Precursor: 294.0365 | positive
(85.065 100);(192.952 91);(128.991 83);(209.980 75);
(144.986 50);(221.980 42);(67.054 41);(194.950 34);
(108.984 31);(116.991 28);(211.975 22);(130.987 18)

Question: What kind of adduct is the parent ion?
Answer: [M+H]+
Question: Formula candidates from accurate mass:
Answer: C11H13ClFNO3S (+1.2 ppm), C9H12NO8P (-2.8 ppm), C12H5F6NO (+5.8 ppm); 60 CHNOPSFCl formulas within 10 ppm
Question: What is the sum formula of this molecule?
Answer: C11H13ClFNO3S
Question: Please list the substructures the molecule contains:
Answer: sulfonamide, benzene ring, aryl fluoride, aryl chloride
Question: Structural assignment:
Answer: O=S(=O)(NCC1CCCO1)c1ccc(Cl)cc1F
Question: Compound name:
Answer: 4-chloro-2-fluoro-N-[(oxolan-2-yl)methyl]benzene-1-sulfonamide
Question: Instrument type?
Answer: Bruker timsTOF Pro 2
Question: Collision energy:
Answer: 20/40/60 eV combined
Question: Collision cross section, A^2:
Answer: 156.1
